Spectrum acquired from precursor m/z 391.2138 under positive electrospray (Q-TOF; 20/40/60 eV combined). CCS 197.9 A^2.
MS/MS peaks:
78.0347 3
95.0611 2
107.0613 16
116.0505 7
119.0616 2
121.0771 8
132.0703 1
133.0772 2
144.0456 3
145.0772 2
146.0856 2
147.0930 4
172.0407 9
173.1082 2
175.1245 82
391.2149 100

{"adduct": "[M+H]+", "neutral_mass": "390.2056", "precursor_ion": "C23H27N4O2+", "formula": "C23H26N4O2", "smiles": "CCN(CC1CCN(c2ccccn2)CC1)C(=O)c1coc(-c2ccccc2)n1"}
